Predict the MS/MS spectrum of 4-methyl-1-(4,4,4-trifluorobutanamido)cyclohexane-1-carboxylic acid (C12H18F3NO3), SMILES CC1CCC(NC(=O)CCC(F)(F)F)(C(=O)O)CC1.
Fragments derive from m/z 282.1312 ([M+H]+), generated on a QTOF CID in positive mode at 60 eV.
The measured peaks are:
{"mz_values": [67.054, 68.996, 77.020, 93.071, 95.086, 97.026, 112.113, 125.022], "intensity_values": [179, 41, 361, 46, 1000, 152, 674, 40], "assignment": ["C5H7+", "CF3+", "C3H3F2+", "", "C7H11+", "C3H4F3+", "C7H14N+", "C4H4F3O+"]}
Collision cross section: 156.2
